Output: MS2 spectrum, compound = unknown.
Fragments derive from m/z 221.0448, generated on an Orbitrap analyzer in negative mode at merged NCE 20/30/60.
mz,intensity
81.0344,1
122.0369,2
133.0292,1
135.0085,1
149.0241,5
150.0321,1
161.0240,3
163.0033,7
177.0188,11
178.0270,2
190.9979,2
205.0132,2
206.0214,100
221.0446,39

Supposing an [M-H]- ion, M works out to 221.0448 + 1.0073 = 222.0521 Da.
Only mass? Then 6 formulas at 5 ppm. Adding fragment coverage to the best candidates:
C6H11ClN4O3 +0.5 ppm, 5%
C9H12F2O2S -2.4 ppm, 97%
C12H11FOS +2.8 ppm, 1%
C11H10O5 -3.4 ppm, 100%
C7H6F4N4 -3.5 ppm, 74%
Since C11H10O5 explains more fragment intensity than any rival, it was chosen (-3.4 ppm, RDBE 7).
Annotated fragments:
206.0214 C10H6O5-, loss of a methyl radical (CH3)
177.0188 C9H5O4-, loss of C2H4O
163.0033 C8H3O4-, loss of C3H6O
161.0240 C9H5O3-, loss of C2H4O2
149.0241 C8H5O3-, loss of C3H4O2
Bond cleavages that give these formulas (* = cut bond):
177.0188 *c1cc2cc(O)c(*)c(O)c2c(=O)o1
Conclusion: Reticulol, C11H10O5, COc1c(O)cc2cc(C)oc(=O)c2c1O.
Where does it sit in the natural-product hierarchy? Shikimates and Phenylpropanoids > Coumarins
Natural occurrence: Streptomyces mobaraensis
